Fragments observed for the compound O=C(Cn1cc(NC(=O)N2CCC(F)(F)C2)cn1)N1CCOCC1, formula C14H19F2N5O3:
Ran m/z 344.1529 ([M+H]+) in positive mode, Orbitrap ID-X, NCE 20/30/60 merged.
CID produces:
86.060		7
88.075		8
100.075		35
108.062		22
122.035		57
134.041		13
237.098		100
344.152		50
